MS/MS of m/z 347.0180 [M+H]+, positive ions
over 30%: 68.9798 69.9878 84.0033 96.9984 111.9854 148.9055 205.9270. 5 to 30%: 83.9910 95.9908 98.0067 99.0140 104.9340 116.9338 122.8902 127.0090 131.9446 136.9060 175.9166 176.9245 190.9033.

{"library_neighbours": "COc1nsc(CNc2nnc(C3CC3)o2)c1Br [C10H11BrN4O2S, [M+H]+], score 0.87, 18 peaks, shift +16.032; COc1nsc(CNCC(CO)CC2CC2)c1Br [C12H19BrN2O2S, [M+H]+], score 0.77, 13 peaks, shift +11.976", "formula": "C11H15BrN4O2S", "rdbe": "6", "smiles": "CCCCc1nnc(NCc2snc(OC)c2Br)o1", "name": "N-[(4-bromo-3-methoxy-1,2-thiazol-5-yl)methyl]-5-butyl-1,3,4-oxadiazol-2-amine", "instrument": "Bruker timsTOF Pro 2", "collision_energy": "60 eV", "ccs": "171.5"}
